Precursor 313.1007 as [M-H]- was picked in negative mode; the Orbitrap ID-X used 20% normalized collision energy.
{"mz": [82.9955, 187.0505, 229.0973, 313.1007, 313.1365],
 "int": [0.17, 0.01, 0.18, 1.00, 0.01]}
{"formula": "C17H18N2O2S", "fragments": "229.0973 C13H13N2O2-, 82.9955 C4H3S-", "rdbe": "10", "smiles": "CCCN1C(=O)CCc2cc(NC(=O)c3cccs3)ccc21"}
